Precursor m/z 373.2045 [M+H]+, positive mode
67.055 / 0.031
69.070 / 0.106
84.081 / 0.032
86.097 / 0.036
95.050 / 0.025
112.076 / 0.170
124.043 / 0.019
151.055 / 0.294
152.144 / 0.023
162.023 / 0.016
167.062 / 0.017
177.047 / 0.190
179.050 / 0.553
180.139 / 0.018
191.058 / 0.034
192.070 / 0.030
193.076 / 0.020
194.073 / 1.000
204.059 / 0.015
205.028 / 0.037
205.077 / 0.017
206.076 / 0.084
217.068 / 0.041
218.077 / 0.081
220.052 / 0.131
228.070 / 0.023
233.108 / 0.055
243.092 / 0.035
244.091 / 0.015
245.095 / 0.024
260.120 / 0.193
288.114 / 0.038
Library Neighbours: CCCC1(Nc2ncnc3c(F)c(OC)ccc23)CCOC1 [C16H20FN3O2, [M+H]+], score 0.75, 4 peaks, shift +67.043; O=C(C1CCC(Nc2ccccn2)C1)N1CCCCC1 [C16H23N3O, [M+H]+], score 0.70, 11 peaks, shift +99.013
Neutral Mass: 372.1962
Formula: C20H25FN4O2
Precursor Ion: C20H26FN4O2+
Fragments: 260.120 C14H15FN3O+; 194.073 C9H9FN3O+; 177.047 C9H6FN2O+
Smiles: COc1ccc2c(NC3CCC(C(=O)N4CCCCC4)C3)ncnc2c1F
Instrument: Bruker timsTOF Pro 2
Collision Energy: 60 eV
Ccs: 190.6
